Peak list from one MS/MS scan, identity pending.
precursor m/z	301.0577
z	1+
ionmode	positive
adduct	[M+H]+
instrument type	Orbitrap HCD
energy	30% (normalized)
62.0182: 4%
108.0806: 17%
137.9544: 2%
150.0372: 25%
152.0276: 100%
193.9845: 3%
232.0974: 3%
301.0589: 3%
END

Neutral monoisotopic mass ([M+H]+): 301.0577 - 1.0073 = 300.0504 Da
Q: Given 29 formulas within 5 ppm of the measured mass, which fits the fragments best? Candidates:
C8H11F3N4O3S +0.1 ppm, 97%
C14H12N4S2 +0.3 ppm, 97%
C11H13FN4OS2 -3.5 ppm, 97%
Rather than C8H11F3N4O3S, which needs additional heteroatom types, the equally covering C14H12N4S2 is selected (+0.3 ppm, RDBE 11).
Fragment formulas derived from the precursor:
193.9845 C7H4N3S2+, loss of C7H9N
152.0276 C6H6N3S+, loss of C8H7NS
150.0372 C8H8NS+, loss of C6H5N3S
108.0806 C7H10N+, loss of C7H3N3S2
Putative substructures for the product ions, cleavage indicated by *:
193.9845 *C(=S)Nc1ccc2nsnc2c1
152.0276 *Nc1ccc2nsnc2c1
150.0372 *C(=S)Nc1ccc(C)cc1
108.0806 *Nc1ccc(C)cc1
Formula C14H12N4S2 - structure Cc1ccc(NC(=S)Nc2ccc3nsnc3c2)cc1.
